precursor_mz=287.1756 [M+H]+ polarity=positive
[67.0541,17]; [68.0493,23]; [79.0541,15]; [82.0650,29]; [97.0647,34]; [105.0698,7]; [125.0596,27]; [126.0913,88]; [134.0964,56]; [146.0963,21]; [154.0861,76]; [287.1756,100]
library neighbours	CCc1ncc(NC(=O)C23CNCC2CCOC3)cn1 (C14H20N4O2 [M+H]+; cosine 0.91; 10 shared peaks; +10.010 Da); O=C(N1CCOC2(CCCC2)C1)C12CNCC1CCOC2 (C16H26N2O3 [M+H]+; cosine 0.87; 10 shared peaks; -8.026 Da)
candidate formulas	C9H24ClFN6O (-0.3 ppm), C17H22N2O2 (+0.7 ppm), C10H22N8S (-1.7 ppm), C7H20F2N8O2 (+2.1 ppm), C12H23ClN6 (+3.7 ppm); 9 CHNOPSFCl formulas within 5 ppm
formula	C17H22N2O2
fragments	154.0861 C8H12NO2+; 134.0964 C9H12N+; 126.0913 C7H12NO+; 97.0647 C6H9O+; 82.0650 C5H8N+
groups	amide; secondary amine; benzene ring; pyrrolidine
smiles	O=C(N1CCc2ccccc2C1)C12CNCC1CCOC2
instrument	Orbitrap ID-X, MSn scans merged into one pseudo-MS2
collision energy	merged NCE 20/30/40/60
